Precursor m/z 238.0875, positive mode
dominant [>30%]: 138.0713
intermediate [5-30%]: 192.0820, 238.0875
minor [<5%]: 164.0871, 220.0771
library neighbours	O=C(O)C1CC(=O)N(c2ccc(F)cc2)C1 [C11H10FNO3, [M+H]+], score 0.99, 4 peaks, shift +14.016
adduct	[M+H]+
candidate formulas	C12H12FNO3 (+0.4 ppm), C10H14F3NS (+1.3 ppm), C8H11N7S (+2.4 ppm), C9H13F2NO4 (-4.4 ppm); 7 CHNOPSFCl formulas within 5 ppm
formula	C12H12FNO3
fragments	192.0820 C11H11FNO+; 138.0713 C8H9FN+
smiles	Cc1ccc(N2CC(C(=O)O)CC2=O)c(F)c1
instrument	Orbitrap ID-X
collision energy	NCE 30%
